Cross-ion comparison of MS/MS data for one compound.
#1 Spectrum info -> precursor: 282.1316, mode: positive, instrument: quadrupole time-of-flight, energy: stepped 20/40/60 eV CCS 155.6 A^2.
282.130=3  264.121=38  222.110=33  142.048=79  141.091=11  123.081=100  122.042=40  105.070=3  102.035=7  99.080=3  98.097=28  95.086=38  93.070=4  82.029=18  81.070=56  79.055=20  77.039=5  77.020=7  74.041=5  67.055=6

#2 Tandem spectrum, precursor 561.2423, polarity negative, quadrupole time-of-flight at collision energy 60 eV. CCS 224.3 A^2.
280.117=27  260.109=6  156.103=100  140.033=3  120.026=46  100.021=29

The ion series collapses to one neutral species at 281.1243 from 282.1316 as [M+H]+; 281.1248 from 561.2423 as [2M-H]-.
{"formula": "C12H18F3NO3", "fragments": "from the [M+H]+ precursor, 142.048 C4H7F3NO+, 123.081 C8H11O+, 122.042 C4H6F2NO+, 95.086 C7H11+, 81.070 C6H9+", "smiles": "O=C(O)CC1(NC(=O)CCC(F)(F)F)CCCCC1"}
